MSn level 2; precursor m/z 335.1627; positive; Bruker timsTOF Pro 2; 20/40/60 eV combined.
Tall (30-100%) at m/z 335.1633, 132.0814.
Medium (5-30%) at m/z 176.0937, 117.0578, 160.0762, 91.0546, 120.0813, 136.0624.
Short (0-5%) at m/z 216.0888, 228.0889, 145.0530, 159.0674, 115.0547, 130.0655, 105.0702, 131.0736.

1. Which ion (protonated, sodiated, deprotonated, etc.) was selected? [M+H]+
2. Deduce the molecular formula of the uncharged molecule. C18H18N6O
3. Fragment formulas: 176.0937 C8H10N5+, 132.0814 C9H10N+, 117.0578 C8H7N+
4. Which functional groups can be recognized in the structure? lactam, benzene ring, imidazole, pyrimidine
5. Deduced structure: CN1C(=O)C(Nc2ncnc3c2ncn3C2CC2)Cc2ccccc21
6. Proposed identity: 3-[(9-cyclopropyl-9H-purin-6-yl)amino]-1-methyl-1,2,3,4-tetrahydroquinolin-2-one
